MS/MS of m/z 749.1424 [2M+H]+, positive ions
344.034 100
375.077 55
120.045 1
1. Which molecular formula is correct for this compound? C16H14N4O5S
2. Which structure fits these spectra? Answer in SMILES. CNC(=O)c1ccc(NS(=O)(=O)c2ccc3[nH]c(=O)c(=O)[nH]c3c2)cc1
3. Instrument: Bruker timsTOF Pro 2
4. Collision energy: 20/40/60 eV combined
5. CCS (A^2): 246.3
